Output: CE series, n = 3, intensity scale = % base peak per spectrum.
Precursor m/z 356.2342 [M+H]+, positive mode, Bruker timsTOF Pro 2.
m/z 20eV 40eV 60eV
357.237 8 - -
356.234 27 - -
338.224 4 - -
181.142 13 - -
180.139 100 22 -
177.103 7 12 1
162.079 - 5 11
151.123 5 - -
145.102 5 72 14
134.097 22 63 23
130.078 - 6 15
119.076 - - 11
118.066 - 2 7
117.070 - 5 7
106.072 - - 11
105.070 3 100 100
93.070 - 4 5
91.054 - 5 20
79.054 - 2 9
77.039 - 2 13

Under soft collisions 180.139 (C11H18NO+) leads; under hard collisions 105.070 (C8H9+) leads.
Main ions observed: 180.139 C11H18NO+, 177.103 C10H13N2O+, 162.079 C9H10N2O+, 145.102 C11H13+, 134.097 C9H12N+, 130.078 C10H10+, 105.070 C8H9+, 91.054 C7H7+. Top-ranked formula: C21H29N3O2. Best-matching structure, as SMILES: c1cc(CNC(=O)NCC(CO)Cc2ccc(C)cc2)cc(N(C)C)c1.
